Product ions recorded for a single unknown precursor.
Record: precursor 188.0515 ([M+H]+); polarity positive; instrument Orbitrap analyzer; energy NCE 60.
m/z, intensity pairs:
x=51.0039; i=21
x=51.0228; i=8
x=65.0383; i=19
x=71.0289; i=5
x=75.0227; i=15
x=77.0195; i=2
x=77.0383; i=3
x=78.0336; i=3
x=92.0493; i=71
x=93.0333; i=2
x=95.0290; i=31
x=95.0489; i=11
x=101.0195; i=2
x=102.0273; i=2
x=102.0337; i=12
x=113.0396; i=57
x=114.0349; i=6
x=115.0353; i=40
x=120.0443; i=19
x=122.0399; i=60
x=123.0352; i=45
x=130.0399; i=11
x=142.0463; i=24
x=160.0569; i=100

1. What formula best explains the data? C8H7F2NO2
2. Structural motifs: carboxylic acid; pyridine
3. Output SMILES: Cc1cc(C(=O)O)ncc1C(F)F
